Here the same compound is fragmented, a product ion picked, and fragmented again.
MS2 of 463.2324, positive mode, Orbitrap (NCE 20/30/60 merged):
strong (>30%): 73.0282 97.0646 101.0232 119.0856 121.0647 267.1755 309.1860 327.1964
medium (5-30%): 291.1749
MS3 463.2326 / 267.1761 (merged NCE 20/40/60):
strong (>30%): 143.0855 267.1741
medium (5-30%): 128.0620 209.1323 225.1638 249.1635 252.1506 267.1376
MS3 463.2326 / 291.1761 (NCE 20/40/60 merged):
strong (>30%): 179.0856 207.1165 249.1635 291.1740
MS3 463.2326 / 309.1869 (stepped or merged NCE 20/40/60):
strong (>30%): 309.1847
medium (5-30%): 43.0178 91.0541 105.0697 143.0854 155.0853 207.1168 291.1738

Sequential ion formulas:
C25H35O8+, minus C6H12O7 gives C19H23O+
C25H35O8+, minus C4H12O7 gives C21H23O+
C25H35O8+, minus C4H10O6 gives C21H25O2+
adduct: [M+H]+
formula: C25H34O8
name: hydrocortisone hemisuccinate
smiles: CC12CCC(=O)C=C1CCC1C2C(O)CC2(C)C1CCC2(O)C(=O)COC(=O)CCC(=O)O
